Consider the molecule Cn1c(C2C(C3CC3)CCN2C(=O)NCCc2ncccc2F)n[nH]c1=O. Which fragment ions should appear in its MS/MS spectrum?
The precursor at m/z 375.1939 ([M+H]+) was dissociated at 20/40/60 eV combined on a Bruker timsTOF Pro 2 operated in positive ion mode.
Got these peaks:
m/z 68.0503:3, 77.0387:2 C6H5+, 81.0701:3 C6H9+, 93.0701:2 C7H9+, 96.0249:3 C5H3FN+, 100.0509:9 C3H6N3O+, 104.0499:3 C7H6N+, 110.0969:46 C7H12N+, 112.0514:4, 124.0564:100 C7H7FN+, 167.0624:98 C8H8FN2O+, 192.1135:2 C10H14N3O+, 209.1405:84, 375.1940:17 C18H24FN6O2+
CCS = 183.3
